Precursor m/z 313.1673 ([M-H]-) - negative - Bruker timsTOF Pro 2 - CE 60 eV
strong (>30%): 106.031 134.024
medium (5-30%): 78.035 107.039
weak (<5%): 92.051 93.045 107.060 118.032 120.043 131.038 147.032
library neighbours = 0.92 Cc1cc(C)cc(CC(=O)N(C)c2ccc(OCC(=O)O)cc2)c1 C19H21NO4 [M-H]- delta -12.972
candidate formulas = C9H24ClFN8O (0.0 ppm), C17H22N4O2 (+1.0 ppm), C12H23ClN8 (+3.7 ppm), C12H28FN2O4P (-7.9 ppm); 29 CHNOPSFCl formulas within 10 ppm
formula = C17H22N4O2
rdbe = 9
smiles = CCOc1ccc(NC(=O)CN2Cc3c[nH]nc3C(C)C2)cc1
